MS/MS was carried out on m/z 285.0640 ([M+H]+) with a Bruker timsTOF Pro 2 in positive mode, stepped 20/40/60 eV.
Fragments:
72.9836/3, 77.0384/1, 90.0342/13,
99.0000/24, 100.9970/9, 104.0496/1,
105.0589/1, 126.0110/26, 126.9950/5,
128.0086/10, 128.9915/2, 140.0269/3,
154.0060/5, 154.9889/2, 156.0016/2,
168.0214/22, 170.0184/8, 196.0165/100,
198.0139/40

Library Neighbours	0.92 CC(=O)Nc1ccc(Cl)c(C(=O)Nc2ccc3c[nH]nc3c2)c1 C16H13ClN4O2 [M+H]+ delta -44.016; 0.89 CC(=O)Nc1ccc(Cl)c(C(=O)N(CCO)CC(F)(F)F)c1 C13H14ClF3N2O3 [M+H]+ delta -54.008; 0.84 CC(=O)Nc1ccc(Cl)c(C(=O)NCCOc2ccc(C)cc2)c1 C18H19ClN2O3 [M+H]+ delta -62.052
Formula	C12H13ClN2O4
Precursor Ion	C12H14ClN2O4+
Smiles	CC(=O)Nc1ccc(Cl)c(C(=O)NC(C)C(=O)O)c1
